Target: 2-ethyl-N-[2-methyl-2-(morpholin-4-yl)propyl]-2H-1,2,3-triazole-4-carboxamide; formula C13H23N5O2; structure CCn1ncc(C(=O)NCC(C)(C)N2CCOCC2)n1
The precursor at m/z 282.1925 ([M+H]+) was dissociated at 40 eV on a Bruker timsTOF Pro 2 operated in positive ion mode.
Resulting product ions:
- 88.076 [38] C4H10NO+
- 96.020 [178] C3H2N3O+
- 124.051 [1000] C5H6N3O+
- 195.125 [60] C9H15N4O+
Ion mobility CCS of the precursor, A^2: 167.2
